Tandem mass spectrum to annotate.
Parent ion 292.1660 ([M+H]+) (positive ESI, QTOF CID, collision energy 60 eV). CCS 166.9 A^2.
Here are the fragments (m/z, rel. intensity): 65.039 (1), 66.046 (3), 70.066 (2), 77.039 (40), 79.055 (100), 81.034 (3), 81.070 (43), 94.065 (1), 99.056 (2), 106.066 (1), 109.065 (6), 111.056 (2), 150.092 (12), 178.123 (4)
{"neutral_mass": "291.1583", "precursor_ion": "C15H22N3O3+", "fragments": "150.092 C9H12NO+, 109.065 C7H9O+, 81.070 C6H9+, 79.055 C6H7+, 77.039 C6H5+", "formula": "C15H21N3O3", "rdbe": "7", "groups": "amide, pyrazole", "smiles": "CC(C(=O)NC1COCC1Oc1cnn(C)c1)=C1CCC1", "name": "2-cyclobutylidene-N-[(3S,4S)-4-[(1-methyl-1H-pyrazol-4-yl)oxy]oxolan-3-yl]propanamide"}
